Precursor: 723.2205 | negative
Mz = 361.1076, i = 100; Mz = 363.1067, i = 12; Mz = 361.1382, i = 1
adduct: [2M-H]-
formula: C17H19ClN4O3
fragments: 361.1076 C17H18ClN4O3-
instrument: Bruker timsTOF Pro 2
collision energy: 20 eV
ccs: 259.0
